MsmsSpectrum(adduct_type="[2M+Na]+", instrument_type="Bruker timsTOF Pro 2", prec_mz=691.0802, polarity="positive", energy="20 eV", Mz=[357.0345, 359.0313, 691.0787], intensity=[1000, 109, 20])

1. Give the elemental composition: C15H14N2O3S2
